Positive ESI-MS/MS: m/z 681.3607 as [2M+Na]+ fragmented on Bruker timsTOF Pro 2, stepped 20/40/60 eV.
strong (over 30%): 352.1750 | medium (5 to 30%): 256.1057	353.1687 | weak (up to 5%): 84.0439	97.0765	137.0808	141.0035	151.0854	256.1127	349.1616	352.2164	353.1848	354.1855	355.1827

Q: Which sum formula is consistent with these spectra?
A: C17H23N5O2
Q: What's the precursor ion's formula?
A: C34H46N10NaO4+
Q: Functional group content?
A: amide; pyrrolidine; pyrazole
Q: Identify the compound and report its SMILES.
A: Cc1cc(C)n(CCC(=O)N2CCCC2c2noc(C3CC3)n2)n1
